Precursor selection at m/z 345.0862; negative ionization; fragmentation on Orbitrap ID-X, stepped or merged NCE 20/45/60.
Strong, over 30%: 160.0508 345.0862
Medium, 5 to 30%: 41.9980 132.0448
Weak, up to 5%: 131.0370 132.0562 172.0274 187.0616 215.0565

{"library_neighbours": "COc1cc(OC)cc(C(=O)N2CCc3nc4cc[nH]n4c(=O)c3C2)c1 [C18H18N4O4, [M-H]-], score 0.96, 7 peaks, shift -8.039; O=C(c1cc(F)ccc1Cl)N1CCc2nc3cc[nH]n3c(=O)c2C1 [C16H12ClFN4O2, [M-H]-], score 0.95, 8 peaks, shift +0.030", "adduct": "[M-H]-", "formula": "C15H15ClN6O2", "fragments": "215.0565 C10H7N4O2-, 132.0562 C7H6N3-, 41.9980 CNO-", "smiles": "n1c(C(=O)N2CCc3nc4cc[nH]n4c(=O)c3C2)c(Cl)cn1CC"}
